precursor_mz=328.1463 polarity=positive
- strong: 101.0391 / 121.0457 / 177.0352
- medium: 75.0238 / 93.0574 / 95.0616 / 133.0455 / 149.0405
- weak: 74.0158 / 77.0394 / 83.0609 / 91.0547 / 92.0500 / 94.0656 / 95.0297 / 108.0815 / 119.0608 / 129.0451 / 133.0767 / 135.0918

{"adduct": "[M+H]+", "formula": "C18H18FN3O2", "smiles": "Cc1c(C(=O)N2CCCC2c2cnn(C)c2)oc2ccc(F)cc12", "name": "4-[1-(5-fluoro-3-methyl-1-benzofuran-2-carbonyl)pyrrolidin-2-yl]-1-methyl-1H-pyrazole", "instrument": "Bruker timsTOF Pro 2", "collision_energy": "60 eV", "ccs": "184.6"}
